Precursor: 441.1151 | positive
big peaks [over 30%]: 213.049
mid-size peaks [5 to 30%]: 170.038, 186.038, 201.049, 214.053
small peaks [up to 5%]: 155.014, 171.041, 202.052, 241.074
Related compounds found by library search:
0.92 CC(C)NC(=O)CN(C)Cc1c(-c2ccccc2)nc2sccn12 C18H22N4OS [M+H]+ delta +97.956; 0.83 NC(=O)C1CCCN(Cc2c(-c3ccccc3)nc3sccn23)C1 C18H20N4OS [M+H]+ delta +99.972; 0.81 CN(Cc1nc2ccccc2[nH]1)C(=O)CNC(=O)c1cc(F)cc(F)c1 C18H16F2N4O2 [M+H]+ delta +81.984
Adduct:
[M+H]+
Elemental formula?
C22H21ClN4O2S
Identify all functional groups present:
amide; methoxy; tertiary amine; benzene ring; imidazole; thiazole; aryl chloride
SMILES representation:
c1(CN(C)CC(=O)Nc2cc(Cl)ccc2OC)c(-c2ccccc2)nc2sccn12
Which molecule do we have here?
N-(5-chloro-2-methoxyphenyl)-2-[methyl({6-phenylimidazo[2,1-b][1,3]thiazol-5-yl}methyl)amino]acetamide
Instrument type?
Bruker timsTOF Pro 2
CE:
40 eV
CCS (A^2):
196.8
